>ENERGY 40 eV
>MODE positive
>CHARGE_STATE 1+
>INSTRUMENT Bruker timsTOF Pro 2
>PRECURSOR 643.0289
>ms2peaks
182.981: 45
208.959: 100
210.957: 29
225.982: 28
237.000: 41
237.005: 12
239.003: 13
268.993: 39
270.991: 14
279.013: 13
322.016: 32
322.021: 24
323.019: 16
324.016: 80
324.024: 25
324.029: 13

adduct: [2M+H]+
formula: C13H12BrN3O2
smiles: N#CCCN1C(=O)CC(c2cccc(Br)c2)NC1=O
